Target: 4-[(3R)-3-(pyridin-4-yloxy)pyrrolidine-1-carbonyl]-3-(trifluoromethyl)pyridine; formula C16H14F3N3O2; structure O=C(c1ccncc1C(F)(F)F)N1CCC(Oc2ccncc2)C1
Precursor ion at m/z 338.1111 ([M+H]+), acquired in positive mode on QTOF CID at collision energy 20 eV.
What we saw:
(96.045, 1.00)
(174.016, 0.29) "C7H3F3NO+"
(243.074, 0.32) "C11H10F3N2O+"
(338.112, 0.56) "C16H15F3N3O2+"
Collision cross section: 175.1
